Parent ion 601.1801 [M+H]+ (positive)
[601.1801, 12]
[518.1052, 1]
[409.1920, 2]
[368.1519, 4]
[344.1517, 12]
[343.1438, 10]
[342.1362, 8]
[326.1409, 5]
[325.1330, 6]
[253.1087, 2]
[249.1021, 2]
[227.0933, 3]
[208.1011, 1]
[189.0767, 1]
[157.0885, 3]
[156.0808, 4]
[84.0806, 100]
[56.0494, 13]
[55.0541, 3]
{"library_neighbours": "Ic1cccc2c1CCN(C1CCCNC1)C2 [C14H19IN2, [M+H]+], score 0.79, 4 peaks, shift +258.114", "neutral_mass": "600.1710", "candidate_formulas": "C27H37ClN2O7S2 (-0.4 ppm), C31H29ClN6O3S (+3.0 ppm), C23H24F4N8O7 (+4.0 ppm), C18H38FN4O11PS2 (+4.7 ppm); 440 CHNOPSFCl formulas within 5 ppm", "formula": "C31H29ClN6O3S", "smiles": "Cc1ccc2c(NS(=O)(=O)c3ccccc3Cl)cccc2c1Oc1ncccc1-c1ccnc(NC2CCCNC2)n1", "name": "Kira8", "instrument": "Orbitrap ID-X", "collision_energy": "NCE 20/45/60 merged"}
